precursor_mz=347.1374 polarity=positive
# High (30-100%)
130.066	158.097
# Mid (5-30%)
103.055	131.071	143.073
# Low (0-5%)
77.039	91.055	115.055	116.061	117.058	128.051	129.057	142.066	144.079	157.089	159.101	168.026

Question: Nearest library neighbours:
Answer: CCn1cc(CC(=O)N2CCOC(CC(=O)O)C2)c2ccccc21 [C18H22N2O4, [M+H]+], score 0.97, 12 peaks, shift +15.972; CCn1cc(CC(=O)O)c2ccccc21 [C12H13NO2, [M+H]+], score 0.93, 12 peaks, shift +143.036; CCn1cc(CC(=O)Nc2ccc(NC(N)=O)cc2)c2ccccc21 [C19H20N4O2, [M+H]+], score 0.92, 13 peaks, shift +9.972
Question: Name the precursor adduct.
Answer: [M+H]+
Question: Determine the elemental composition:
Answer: C19H17F3N2O
Question: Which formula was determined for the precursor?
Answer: C19H18F3N2O+
Question: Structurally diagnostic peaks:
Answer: 130.066 = indolylmethyl (quinolinium); 77.039 = phenyl
Question: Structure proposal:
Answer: C(C(=O)Nc1ccccc1C(F)(F)F)c1cn(CC)c2ccccc12
Question: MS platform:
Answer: Bruker timsTOF Pro 2
Question: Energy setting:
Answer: 60 eV
Question: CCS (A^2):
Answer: 173.3
